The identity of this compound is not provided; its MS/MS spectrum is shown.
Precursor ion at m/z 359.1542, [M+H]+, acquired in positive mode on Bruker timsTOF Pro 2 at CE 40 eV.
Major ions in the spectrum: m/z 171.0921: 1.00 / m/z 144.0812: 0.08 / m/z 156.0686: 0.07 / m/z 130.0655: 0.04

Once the [M+H]+ adduct is accounted for, M = 359.1542 - 1.0073 = 358.1469 Da.
Formula: C18H22N4O2S, +1.6 ppm, RDBE 10 (one of 78 candidates at 10 ppm).
Observed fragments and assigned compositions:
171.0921 C11H11N2+, loss of C7H12N2O2S
156.0686 C10H8N2+, loss of C8H15N2O2S
Bond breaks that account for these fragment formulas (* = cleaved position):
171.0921 *C(C)c1cccc(-n2cccn2)c1
156.0686 *C(*)c1cccc(-n2cccn2)c1
Note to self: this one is C1CCCC1(C#N)CS(=O)(=O)NC(C)c1cccc(-n2cccn2)c1, C18H22N4O2S.
